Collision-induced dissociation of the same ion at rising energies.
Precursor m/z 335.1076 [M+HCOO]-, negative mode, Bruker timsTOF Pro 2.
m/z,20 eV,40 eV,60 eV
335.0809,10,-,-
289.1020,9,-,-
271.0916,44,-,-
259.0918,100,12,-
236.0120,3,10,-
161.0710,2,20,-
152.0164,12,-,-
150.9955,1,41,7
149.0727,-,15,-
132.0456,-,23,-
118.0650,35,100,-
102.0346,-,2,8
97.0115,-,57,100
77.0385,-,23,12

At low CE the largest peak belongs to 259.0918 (C14H15N2OS-); by high CE, 97.0115 (C5H5S-) is largest.
Q: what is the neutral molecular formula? C15H18N2O2S
Name: 1-[(1S)-2-hydroxy-1-phenylethyl]-3-[(3-methylthiophen-2-yl)methyl]urea
Propose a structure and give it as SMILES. Cc1ccsc1CNC(=O)NC(CO)c1ccccc1
